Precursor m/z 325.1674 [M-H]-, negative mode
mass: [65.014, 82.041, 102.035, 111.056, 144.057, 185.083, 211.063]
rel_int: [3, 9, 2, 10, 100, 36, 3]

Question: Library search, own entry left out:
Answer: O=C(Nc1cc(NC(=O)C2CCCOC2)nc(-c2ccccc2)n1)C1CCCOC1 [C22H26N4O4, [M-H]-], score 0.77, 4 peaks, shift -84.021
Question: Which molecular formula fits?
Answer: C18H22N4O2
Question: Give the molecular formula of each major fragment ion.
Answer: 185.083 C10H9N4-, 144.057 C8H6N3-
Question: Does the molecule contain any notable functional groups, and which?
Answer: amide, benzene ring, pyrimidine
Question: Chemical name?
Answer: N-(6-butanamido-2-phenylpyrimidin-4-yl)butanamide
Question: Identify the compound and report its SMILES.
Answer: CCCC(=O)Nc1cc(NC(=O)CCC)nc(-c2ccccc2)n1
Question: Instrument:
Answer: Bruker timsTOF Pro 2
Question: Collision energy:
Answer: 60 eV
Question: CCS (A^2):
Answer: 187.7
